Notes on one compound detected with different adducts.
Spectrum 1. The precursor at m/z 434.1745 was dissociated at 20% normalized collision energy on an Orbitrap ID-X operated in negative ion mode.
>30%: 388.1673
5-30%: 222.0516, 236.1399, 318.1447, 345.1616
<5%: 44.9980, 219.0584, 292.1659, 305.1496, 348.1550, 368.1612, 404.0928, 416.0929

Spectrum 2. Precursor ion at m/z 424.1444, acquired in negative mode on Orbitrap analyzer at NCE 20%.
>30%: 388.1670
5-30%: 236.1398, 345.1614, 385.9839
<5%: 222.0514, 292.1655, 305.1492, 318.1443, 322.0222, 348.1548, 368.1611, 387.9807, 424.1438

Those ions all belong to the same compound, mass 389.1763 from 434.1745 as [M+HCOO]-; 389.1750 from 424.1444 as [M+Cl]-.
Which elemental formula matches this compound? C17H25F2N3O5. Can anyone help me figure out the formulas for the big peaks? from the [M+HCOO]- precursor, 388.1673 C17H24F2N3O5-, 345.1616 C16H23F2N2O4-, 318.1447 C16H20N3O4-, 236.1399 C12H18N3O2-, 222.0516 C9H8N3O4-. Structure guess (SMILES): CCCC(CCC)C(=O)Nc1ccn(C2OC(CO)C(O)C2(F)F)c(=O)n1.
